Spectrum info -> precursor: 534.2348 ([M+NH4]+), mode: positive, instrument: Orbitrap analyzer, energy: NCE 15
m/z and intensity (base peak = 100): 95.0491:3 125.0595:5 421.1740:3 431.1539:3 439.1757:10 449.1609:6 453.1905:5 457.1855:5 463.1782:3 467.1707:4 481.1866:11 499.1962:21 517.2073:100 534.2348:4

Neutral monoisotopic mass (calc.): 516.1995. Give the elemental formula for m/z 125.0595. C7H9O2+. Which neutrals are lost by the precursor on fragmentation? H3N (ammonia from the adduct) to 517.2073. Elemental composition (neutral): C27H32O10. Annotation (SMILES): COC(=O)C(O)C1C2(C)CC3(O)C(C(=O)C2O)C24OC25CC(=O)OC(c2ccoc2)C5(C)CCC4C13C. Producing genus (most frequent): Khaya.
